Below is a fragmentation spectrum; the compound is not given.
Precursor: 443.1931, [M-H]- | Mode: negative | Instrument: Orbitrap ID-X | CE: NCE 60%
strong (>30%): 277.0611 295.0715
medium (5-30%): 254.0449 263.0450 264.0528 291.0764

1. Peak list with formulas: 295.0715 C16H11N2O4-, 277.0611 C16H9N2O3-, 254.0449 C14H8NO4-
2. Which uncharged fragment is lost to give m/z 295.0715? C6H16N2O2
3. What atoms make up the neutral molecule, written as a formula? C22H28N4O6
4. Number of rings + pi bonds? 11
5. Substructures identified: ketone, phenol, alcohol, secondary amine, aniline nitrogen, benzene ring
6. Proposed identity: mitoxantrone
7. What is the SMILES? O=C1c2c(O)ccc(O)c2C(=O)c2c(NCCNCCO)ccc(NCCNCCO)c21
